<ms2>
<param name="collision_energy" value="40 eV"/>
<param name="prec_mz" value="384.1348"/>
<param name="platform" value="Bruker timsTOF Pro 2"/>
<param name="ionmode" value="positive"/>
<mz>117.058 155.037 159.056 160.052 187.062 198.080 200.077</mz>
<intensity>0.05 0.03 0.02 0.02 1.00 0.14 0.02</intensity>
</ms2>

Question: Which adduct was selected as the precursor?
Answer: [M+H]+
Question: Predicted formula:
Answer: C18H18ClN7O
Question: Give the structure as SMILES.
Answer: Clc1cnccc1N1CCN(C(=O)Nc2ccc(-n3cccn3)nc2)CC1
